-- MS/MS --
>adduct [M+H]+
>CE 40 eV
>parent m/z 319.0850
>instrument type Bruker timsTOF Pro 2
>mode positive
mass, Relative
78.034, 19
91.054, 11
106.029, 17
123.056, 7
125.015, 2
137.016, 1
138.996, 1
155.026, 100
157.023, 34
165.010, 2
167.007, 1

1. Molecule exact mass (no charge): 318.0771
2. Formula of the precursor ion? C16H16ClN2O3+
3. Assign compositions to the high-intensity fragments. 155.026 C8H8ClO+; 123.056 C6H7N2O+; 106.029 C6H4NO+; 91.054 C7H7+; 78.034 C5H4N+
4. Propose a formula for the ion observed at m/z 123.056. C6H7N2O+
5. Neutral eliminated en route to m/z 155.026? C8H8N2O2
6. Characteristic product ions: 125.015 = chlorobenzyl, 91.054 = benzyl/tropylium
7. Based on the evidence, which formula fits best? C16H15ClN2O3
8. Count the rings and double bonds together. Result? 10
9. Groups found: ester, amide, methoxy, benzene ring, pyridine, aryl chloride
10. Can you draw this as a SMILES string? C(CC(=O)OC)(NC(=O)c1ccccn1)c1ccc(Cl)cc1
